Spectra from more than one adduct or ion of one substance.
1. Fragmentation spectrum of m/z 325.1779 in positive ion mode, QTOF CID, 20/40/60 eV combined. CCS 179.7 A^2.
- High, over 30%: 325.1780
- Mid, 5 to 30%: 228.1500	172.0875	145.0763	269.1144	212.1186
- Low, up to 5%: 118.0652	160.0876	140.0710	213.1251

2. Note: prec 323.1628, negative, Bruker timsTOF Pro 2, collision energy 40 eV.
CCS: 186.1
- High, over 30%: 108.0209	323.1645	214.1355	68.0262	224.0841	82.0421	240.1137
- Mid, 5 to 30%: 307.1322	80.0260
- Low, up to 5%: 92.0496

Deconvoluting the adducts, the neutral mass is 324.1706 from 325.1779 as [M+H]+, 324.1701 from 323.1628 as [M-H]-.
{"formula": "C17H20N6O", "fragments": "from the [M-H]- precursor, 224.0841 C13H10N3O-, 214.1355 C13H16N3-, 108.0209 C4H2N3O-, 82.0421 C3H4N3-, 68.0262 C2H2N3-", "smiles": "n1c(C(C)(C)C)cc(NC(=O)Cn2cncn2)n1-c1ccccc1"}
